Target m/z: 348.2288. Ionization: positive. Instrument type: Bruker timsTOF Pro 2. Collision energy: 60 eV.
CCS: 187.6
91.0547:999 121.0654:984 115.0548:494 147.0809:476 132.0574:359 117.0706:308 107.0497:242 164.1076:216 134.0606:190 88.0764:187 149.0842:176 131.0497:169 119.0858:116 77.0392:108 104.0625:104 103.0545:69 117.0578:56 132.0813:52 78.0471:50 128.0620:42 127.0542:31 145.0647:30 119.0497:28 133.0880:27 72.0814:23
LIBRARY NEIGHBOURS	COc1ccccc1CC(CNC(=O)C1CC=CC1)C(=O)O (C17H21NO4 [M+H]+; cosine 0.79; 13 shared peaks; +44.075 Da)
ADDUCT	[M+H]+
FORMULA	C19H29N3O3
FRAGMENTS	164.1076 C10H14NO+; 147.0809 C10H11O+; 134.0606 C8H8NO+; 121.0654 C8H9O+; 117.0706 C9H9+; 115.0548 C9H7+; 107.0497 C7H7O+; 91.0547 C7H7+
DIAGNOSTIC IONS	91.0547 = benzyl/tropylium
SMILES	COc1ccc(C2CC2NC(=O)NCC(C)(C)N2CCOCC2)cc1
